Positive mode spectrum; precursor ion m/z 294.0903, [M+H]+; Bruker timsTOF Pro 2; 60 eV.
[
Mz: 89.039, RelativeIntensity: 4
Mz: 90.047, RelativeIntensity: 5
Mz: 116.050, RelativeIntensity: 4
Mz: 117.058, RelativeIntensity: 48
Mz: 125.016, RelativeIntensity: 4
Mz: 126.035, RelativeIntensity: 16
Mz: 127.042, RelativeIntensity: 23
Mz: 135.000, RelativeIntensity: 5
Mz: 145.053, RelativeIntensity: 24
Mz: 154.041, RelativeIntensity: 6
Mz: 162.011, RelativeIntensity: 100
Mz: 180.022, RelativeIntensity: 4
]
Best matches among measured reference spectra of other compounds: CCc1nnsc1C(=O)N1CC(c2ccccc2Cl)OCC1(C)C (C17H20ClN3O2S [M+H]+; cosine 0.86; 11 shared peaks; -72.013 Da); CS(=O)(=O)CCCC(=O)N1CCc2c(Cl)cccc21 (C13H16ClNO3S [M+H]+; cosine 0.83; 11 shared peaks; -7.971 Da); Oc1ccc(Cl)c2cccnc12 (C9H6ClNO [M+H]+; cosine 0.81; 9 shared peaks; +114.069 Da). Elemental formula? C15H16ClNO3. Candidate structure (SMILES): O=C(CC1(C(=O)O)CCC1)N1CCc2ccc(Cl)cc21.
